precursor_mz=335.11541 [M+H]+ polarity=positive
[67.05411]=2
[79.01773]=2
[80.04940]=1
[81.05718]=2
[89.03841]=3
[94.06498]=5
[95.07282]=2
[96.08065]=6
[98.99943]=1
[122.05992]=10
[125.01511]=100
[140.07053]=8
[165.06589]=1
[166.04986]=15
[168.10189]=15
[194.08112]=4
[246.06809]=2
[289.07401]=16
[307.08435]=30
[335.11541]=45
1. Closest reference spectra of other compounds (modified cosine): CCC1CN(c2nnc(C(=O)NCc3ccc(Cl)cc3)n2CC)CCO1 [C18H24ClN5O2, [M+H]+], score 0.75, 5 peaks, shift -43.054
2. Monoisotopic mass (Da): 334.1084
3. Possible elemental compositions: C12H24F2O4S2 (-0.8 ppm), C17H19ClN2O3 (-0.9 ppm), C15H15FN4O4 (+1.2 ppm), C15H23FO3S2 (+2.6 ppm); 36 CHNOPSFCl formulas within 5 ppm
4. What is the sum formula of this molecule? C17H19ClN2O3
5. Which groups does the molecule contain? ester, amide, benzene ring, aryl chloride
6. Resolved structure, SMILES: CCOC(=O)c1[nH]c(C)c(C(=O)NCc2cccc(Cl)c2)c1C
7. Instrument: Orbitrap ID-X, MSn scans merged into one pseudo-MS2
8. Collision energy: NCE 15/20/40/60 merged
